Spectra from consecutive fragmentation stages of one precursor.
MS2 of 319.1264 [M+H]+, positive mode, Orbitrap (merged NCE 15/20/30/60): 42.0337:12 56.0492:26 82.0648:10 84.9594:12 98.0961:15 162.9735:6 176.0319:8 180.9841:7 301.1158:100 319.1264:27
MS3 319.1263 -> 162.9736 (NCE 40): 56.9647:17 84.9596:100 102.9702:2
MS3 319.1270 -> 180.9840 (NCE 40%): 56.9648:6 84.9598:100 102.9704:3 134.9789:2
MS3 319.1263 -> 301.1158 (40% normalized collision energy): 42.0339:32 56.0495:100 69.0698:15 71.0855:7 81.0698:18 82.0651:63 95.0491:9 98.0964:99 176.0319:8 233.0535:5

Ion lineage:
C14H18F3N2O3+ -(H2O)-> C14H16F3N2O2+
Formula: C14H17F3N2O3
Smiles: CC1(O)CCN(C(=O)Nc2ccc(OC(F)(F)F)cc2)CC1
